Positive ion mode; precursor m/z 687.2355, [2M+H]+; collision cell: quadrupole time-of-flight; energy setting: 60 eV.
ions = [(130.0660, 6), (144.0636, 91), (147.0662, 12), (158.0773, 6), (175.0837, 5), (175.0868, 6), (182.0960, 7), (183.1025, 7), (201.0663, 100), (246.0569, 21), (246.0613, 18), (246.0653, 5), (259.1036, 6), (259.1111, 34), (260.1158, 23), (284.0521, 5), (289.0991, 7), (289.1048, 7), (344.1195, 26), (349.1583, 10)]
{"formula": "C15H16F3N3O3", "fragments": "201.0663 C11H9N2O2+; 175.0868 C10H11N2O+; 144.0636 C4H9F3NO+", "groups": "alcohol, urea, benzene ring, pyridine, trifluoromethyl", "smiles": "CN(CC(O)C(F)(F)F)C(=O)NCc1cc(=O)[nH]c2ccccc12"}
